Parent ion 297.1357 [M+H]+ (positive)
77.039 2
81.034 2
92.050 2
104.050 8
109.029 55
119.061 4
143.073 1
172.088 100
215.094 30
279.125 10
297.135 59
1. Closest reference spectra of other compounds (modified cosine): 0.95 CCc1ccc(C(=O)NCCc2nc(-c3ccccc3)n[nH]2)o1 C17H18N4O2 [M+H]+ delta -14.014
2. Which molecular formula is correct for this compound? C16H16N4O2
3. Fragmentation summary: 215.094 C11H11N4O+; 172.088 C10H10N3+; 109.029 C6H5O2+
4. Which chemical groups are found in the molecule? amide; benzene ring; furan
5. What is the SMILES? Cc1ccoc1C(=O)NCCc1nc(-c2ccccc2)n[nH]1
6. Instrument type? Bruker timsTOF Pro 2
7. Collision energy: 20/40/60 eV combined
8. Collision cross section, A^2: 168.7
